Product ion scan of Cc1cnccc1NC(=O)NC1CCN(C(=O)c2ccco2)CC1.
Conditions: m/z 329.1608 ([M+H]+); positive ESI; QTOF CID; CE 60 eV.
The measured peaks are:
below 5%: 93.046 107.061 119.025
5-30%: 92.050 95.014 108.069
above 30% of base peak: 109.077 135.056
